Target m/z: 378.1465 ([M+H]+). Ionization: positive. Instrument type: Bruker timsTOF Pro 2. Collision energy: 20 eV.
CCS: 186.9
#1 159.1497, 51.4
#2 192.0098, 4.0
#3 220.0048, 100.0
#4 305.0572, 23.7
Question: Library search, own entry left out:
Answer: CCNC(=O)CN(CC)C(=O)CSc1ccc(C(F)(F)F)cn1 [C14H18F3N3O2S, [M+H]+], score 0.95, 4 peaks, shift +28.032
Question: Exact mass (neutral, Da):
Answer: 377.1385
Question: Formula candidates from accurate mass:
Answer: C10H22ClF2N7O4 (+0.6 ppm), C16H22F3N3O2S (+2.0 ppm), C14H30F2NO2PS2 (-8.3 ppm), C17H28ClNO4S (-9.4 ppm); 104 CHNOPSFCl formulas within 10 ppm
Question: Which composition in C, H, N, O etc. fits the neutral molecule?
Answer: C16H22F3N3O2S
Question: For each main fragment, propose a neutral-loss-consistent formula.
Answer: 305.0572 C12H12F3N2O2S+, 220.0048 C8H5F3NOS+, 192.0098 C7H5F3NS+, 159.1497 C8H19N2O+
Question: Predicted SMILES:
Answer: CCN(CC(=O)NC(C)(C)C)C(=O)CSc1ccc(C(F)(F)F)cn1
